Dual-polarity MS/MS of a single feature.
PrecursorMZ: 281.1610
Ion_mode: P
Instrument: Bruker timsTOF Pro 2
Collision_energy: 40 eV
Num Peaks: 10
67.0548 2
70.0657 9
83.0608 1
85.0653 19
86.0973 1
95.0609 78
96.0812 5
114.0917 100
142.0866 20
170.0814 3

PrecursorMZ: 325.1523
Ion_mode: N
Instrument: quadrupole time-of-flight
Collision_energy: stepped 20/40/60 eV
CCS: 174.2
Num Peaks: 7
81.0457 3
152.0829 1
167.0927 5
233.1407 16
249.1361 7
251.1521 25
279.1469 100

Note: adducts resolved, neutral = 280.1537 from 281.1610 as [M+H]+, 280.1541 from 325.1523 as [M+HCOO]-.
Formula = C13H20N4O3
Fragments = from the [M+H]+ precursor, 142.0866 C7H12NO2+; 114.0917 C6H12NO+; 95.0609 C5H7N2+; 85.0653 C5H9O+; 70.0657 C4H8N+
Smiles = C(C(=O)NCc1ccnn1C)N1CCCCC(O)C1=O
